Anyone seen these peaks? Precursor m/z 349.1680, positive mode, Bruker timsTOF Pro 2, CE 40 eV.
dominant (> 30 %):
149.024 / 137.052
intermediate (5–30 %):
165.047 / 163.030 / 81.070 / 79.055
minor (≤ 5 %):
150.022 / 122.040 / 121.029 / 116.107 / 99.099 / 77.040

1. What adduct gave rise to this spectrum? [M+H]+
2. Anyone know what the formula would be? C17H21FN4O3
3. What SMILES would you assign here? CC(NC(=O)NC1CC(O)C1(C)C)c1nc(-c2cccc(F)c2)no1
